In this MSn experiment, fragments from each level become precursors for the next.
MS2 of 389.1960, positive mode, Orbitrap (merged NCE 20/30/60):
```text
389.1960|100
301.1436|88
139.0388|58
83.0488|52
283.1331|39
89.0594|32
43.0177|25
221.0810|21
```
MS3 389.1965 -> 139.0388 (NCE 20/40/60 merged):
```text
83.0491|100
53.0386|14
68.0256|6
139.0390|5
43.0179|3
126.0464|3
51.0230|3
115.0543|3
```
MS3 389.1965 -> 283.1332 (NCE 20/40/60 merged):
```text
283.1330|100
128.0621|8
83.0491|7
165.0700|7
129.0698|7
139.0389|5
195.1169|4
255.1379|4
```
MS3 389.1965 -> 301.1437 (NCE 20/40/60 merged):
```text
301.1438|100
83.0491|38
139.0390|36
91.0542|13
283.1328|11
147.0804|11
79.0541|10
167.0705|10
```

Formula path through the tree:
C22H29O6+ -(C15H22O3)-> C7H7O3+
C22H29O6+ -(C4H10O3)-> C18H19O3+
C22H29O6+ -(C4H8O2)-> C18H21O4+
Adduct	[M+H]+
Formula	C22H28O6
Smiles	COc1cc(=O)oc(C=CC=CC=CC=CC2(C)OC(C)C(C)(O)C2O)c1C
Name	7-desmethylcitreoviridin
